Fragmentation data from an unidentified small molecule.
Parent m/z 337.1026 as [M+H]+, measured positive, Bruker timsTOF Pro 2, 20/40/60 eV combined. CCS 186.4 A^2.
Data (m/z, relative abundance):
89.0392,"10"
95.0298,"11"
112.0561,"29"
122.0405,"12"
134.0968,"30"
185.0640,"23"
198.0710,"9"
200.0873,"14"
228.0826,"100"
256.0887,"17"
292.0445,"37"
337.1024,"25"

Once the [M+H]+ adduct is accounted for, M = 337.1026 - 1.0073 = 336.0953 Da.
Taking C16H17FN2O3S from the 93 candidates at 10 ppm (+2.8 ppm error, RDBE 9).
Working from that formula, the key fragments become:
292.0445 C14H11FNO3S+, loss of dimethylamine or ethylamine (C2H7N)
228.0826 C14H11FNO+, loss of C2H7NO2S
200.0873 C13H11FN+, loss of C3H7NO3S
122.0405 C7H5FN+, loss of C9H13NO3S
112.0561 C6H7FN+, loss of C10H11NO3S
Fragment-to-structure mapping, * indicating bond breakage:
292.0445 *S(=O)(=O)c1ccc(CC(=O)Nc2cccc(F)c2)cc1
228.0826 *c1ccc(CC(=O)Nc2cccc(F)c2)cc1
112.0561 *Nc1cccc(F)c1
Our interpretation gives 2-[4-(ethylsulfamoyl)phenyl]-N-(3-fluorophenyl)acetamide (C16H17FN2O3S): C(C(=O)Nc1cccc(F)c1)c1ccc(S(=O)(=O)NCC)cc1
